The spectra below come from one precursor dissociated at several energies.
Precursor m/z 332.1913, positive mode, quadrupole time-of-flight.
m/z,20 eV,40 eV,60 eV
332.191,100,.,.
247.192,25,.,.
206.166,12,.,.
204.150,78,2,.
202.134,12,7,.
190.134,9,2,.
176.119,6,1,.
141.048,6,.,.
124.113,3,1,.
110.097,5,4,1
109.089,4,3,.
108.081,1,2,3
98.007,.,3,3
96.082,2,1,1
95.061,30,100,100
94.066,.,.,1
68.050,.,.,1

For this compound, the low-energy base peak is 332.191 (C17H26N5S+) and the high-energy base peak is 95.061 (C5H7N2+).
Determine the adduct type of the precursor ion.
[M+H]+
Propose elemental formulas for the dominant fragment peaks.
247.192 C14H23N4+; 206.166 C12H20N3+; 204.150 C12H18N3+; 202.134 C12H16N3+; 95.061 C5H7N2+
Suggest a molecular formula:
C17H25N5S
Q: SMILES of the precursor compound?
CN(Cc1nccs1)C1CC12CCN(Cc1ccnn1C)CC2
Can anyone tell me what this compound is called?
N-methyl-6-[(1-methyl-1H-pyrazol-5-yl)methyl]-N-[(1,3-thiazol-2-yl)methyl]-6-azaspiro[2.5]octan-1-amine
